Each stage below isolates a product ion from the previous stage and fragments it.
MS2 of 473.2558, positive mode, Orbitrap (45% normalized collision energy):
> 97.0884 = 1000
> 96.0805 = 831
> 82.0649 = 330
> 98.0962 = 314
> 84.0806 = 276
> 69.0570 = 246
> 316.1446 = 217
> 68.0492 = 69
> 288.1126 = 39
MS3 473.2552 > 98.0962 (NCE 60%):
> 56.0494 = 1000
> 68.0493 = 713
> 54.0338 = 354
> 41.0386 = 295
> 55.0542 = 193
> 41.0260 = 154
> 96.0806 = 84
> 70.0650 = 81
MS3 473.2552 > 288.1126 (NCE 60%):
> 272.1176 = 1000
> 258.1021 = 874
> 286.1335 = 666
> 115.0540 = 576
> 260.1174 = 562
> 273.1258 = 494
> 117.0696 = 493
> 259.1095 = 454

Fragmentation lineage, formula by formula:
C28H33N4O3+ -(C22H21N3O3)-> C6H12N+
- Note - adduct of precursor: [M+H]+
- Which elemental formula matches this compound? C28H32N4O3
- Which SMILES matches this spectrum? C1=CCOCc2cc(ccc2OCCN2CCCC2)Nc2nccc(n2)-c2cccc(c2)COC1
- What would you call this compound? Pacritinib
